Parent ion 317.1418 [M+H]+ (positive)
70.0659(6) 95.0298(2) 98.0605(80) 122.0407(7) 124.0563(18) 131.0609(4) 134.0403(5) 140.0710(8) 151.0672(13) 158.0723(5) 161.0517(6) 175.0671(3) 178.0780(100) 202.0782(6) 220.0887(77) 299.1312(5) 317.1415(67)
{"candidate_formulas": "C13H18F2N4O3 (-0.5 ppm), C16H17FN4O2 (+3.1 ppm), C12H23ClF2N2O3 (-6.3 ppm), C11H15F3N8 (-8.4 ppm); 47 CHNOPSFCl formulas within 10 ppm", "formula": "C16H17FN4O2", "smiles": "O=C(CC1CCCC(=O)N1)Nc1cnn(-c2ccccc2F)c1", "instrument": "Bruker timsTOF Pro 2", "collision_energy": "stepped 20/40/60 eV", "ccs": "182.4"}
